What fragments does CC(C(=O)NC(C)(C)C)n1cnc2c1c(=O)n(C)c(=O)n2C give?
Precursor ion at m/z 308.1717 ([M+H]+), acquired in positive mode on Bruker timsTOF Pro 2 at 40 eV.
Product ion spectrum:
major [>30%]:
124.051	181.073	191.064	207.088
moderate [5-30%]:
72.044	100.112	220.091
CCS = 176.4
